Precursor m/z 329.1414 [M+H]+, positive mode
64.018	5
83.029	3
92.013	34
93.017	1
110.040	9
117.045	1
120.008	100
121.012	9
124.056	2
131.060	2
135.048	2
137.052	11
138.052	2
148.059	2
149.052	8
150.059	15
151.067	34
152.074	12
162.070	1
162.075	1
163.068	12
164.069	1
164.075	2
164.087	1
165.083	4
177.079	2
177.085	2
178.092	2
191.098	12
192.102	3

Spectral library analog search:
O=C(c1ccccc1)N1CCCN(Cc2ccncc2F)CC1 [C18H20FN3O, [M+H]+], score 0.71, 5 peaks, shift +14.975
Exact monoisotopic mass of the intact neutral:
328.1336
Deduce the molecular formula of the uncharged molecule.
C17H17FN4O2
Connectivity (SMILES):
c1c(F)ccc2c1N(C(=O)c1ccc(C(N)=O)[nH]1)CCN2C1CC1
MS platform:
Bruker timsTOF Pro 2
CE:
60 eV
CCS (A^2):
175.4
